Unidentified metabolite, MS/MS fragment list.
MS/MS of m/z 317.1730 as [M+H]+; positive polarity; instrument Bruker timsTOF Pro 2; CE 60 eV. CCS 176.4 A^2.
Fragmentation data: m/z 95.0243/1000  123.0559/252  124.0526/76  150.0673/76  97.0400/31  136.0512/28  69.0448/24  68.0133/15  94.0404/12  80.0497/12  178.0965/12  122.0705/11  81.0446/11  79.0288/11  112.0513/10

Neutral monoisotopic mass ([M+H]+): 317.1730 - 1.0073 = 316.1657 Da
Elemental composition C15H20N6O2 (+3.0 ppm, RDBE 9), picked from 34 formulas within 10 ppm.
My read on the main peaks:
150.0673 C7H8N3O+, loss of C8H13N3O
123.0559 C6H7N2O+, loss of C9H14N4O
97.0400 C4H5N2O+, loss of C11H16N4O
95.0243 C4H3N2O+, loss of C11H18N4O
This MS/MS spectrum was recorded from CCn1cc(C(=O)NC2CCCN(c3ncc[nH]c3=O)C2)cn1, which has the formula C15H20N6O2.
